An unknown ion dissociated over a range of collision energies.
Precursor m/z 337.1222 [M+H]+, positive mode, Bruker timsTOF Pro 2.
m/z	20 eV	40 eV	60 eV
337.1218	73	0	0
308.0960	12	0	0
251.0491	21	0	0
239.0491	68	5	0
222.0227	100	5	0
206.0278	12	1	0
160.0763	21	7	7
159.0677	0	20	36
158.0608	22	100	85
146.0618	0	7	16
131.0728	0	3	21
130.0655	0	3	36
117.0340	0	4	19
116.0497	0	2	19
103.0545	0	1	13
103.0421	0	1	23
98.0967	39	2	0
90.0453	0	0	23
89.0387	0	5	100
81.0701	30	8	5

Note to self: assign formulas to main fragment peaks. 308.0960 C15H18NO4S+; 251.0491 C11H11N2O3S+; 239.0491 C10H11N2O3S+; 222.0227 C10H8NO3S+; 206.0278 C10H8NO2S+; 160.0763 C10H10NO+; 158.0608 C10H8NO+; 131.0728 C9H9N+
Proposed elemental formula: C16H20N2O4S
Give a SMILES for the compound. Cc1nc(-c2ccc(S(=O)(=O)NCC3CCCCO3)cc2)co1
